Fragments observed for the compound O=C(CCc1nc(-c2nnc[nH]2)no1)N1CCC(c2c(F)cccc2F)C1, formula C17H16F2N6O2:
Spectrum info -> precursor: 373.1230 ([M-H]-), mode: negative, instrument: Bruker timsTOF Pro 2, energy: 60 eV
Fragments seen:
66.0099 14 C2N3-; 80.0256 9; 108.0321 100 C3H2N5-; 119.0362 2; 162.0419 7 C6H4N5O-
CCS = 182.1
